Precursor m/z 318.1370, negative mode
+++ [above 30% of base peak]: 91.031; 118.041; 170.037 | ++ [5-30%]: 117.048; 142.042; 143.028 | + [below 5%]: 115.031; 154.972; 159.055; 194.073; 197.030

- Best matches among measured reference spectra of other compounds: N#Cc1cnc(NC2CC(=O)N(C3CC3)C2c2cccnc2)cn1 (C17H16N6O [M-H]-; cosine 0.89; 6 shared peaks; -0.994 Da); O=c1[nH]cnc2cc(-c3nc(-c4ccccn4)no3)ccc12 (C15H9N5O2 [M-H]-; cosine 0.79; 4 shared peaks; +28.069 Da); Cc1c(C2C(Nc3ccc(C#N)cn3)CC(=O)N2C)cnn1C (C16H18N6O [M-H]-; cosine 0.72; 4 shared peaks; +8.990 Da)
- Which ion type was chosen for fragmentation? [M-H]-
- Formula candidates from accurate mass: C15H26FNOS2 (+0.9 ppm), C18H17N5O (+3.0 ppm), C14H23ClFN3O2 (-6.3 ppm), C9H23ClFN5O4 (+6.3 ppm); 34 CHNOPSFCl formulas within 10 ppm
- Elemental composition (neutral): C18H17N5O
- Note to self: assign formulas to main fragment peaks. 170.037 C9H4N3O-, 142.042 C8H4N3-, 118.041 C6H4N3-, 117.048 C7H5N2-, 91.031 C5H3N2-
- Substructure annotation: lactam; nitrile; pyridine
- Best-matching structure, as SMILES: c1(C2C(Nc3ccc(C#N)cn3)CC(=O)N2C2CC2)cccnc1
- What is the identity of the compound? 6-{[(2S,3R)-1-cyclopropyl-5-oxo-2-(pyridin-3-yl)pyrrolidin-3-yl]amino}pyridine-3-carbonitrile
- Which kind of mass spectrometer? Bruker timsTOF Pro 2
- Collision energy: 60 eV
- Collision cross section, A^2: 176.9
